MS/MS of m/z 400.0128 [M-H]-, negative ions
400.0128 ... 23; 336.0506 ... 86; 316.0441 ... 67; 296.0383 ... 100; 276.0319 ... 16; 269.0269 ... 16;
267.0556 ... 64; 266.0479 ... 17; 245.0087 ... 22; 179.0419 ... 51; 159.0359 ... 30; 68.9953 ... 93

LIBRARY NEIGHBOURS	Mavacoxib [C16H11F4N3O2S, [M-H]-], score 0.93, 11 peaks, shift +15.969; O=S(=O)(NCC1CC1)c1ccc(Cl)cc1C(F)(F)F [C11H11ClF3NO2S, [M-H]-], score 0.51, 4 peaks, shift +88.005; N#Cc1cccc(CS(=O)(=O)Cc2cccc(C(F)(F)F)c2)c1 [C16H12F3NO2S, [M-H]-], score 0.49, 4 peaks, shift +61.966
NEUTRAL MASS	401.0213
CANDIDATE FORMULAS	C16H11ClF3N3O2S (-3.0 ppm), C17H9FN3O6P (-3.1 ppm), C13H5FN9O4P (+3.6 ppm), C10H9F6NO9 (+4.8 ppm); 111 CHNOPSFCl formulas within 5 ppm
FORMULA	C16H11ClF3N3O2S
CLASS	Organoheterocyclic compounds > Azoles > Pyrazoles
GROUPS	sulfonamide; benzene ring; pyrazole; trifluoromethyl; aryl chloride
SMILES	NS(=O)(=O)c1ccc(-n2nc(C(F)(F)F)cc2-c2ccc(Cl)cc2)cc1
INSTRUMENT	Orbitrap ID-X
COLLISION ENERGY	NCE 45%
